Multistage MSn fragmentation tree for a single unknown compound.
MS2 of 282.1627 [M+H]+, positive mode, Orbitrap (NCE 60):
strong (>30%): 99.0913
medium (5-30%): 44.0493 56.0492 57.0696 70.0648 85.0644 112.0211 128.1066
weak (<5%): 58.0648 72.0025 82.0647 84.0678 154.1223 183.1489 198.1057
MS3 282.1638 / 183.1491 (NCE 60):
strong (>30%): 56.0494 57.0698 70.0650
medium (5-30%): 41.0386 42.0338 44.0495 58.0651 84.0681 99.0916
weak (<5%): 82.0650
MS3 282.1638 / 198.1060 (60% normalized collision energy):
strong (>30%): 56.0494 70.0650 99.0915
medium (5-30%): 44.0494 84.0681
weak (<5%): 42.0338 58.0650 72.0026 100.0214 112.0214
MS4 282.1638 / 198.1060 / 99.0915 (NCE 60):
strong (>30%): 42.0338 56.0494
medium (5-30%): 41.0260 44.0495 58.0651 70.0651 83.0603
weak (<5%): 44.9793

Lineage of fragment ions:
C14H24N3OS+, minus C4H5NS gives C10H19N2O+
C14H24N3OS+, minus C5H8O gives C9H16N3S+, minus C4H5NS gives C5H11N2+
Formula: C14H23N3OS
Smiles: CCCCC(=O)N1CCN(Cc2nc(C)cs2)CC1
